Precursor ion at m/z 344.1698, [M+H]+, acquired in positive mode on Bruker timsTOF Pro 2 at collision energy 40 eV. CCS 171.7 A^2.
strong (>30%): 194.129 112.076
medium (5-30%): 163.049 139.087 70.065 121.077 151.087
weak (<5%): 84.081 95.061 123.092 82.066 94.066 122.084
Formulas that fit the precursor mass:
C14H27F2NO4S (-1.1 ppm), C15H20F3N5O (+1.5 ppm), C18H19F2N5 (+4.9 ppm); 41 CHNOPSFCl formulas within 10 ppm
Best-fit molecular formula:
C15H20F3N5O
Anyone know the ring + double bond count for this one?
7
Molecular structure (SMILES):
Cc1cnn(CC2CN(Cc3nccn3CC(F)(F)F)CCO2)c1
